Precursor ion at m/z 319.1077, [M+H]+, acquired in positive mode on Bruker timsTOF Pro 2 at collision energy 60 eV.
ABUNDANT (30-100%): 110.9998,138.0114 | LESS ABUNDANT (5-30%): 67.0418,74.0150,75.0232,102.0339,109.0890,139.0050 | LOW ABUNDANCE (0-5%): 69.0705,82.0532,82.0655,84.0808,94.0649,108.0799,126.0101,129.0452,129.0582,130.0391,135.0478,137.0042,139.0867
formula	C14H15ClN6O
smiles	CC(C)Cc1nc(Cn2nnc(-c3ccc(Cl)cc3)n2)no1
